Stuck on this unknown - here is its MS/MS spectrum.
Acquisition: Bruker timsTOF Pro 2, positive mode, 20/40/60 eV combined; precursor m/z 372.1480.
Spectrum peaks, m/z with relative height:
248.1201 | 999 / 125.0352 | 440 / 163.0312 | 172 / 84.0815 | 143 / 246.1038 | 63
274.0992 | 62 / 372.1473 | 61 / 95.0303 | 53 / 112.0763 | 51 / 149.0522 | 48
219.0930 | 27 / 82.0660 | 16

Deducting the [M+H]+ adduct from the precursor gives 372.1480 - 1.0073 = 371.1407 Da.
A 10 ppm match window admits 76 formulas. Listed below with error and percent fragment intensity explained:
C16H23FN3O4P -0.8 ppm, 100%
C10H20ClF2N9O2 +2.9 ppm, 100%
C18H18FN5O3 +3.7 ppm, 100%
Candidate C18H18FN5O3 preferred (+3.7 ppm, RDBE 12); candidates such as C16H23FN3O4P achieve the same coverage only with more heteroatom kinds.
Main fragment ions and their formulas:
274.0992 C14H13FN3O2+, loss of C4H6N2O
248.1201 C13H15FN3O+, loss of C5H4N2O2
246.1038 C13H13FN3O+, loss of C5H6N2O2
163.0312 C8H4FN2O+, loss of C10H15N3O2
84.0815 C5H10N+, loss of C13H9FN4O3; tetrahydropyridinium (piperidine type)
This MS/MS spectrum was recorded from Cc1cc(NC(=O)N2CCCC(c3nc(-c4cccc(F)c4)no3)C2)no1, which has the formula C18H18FN5O3.
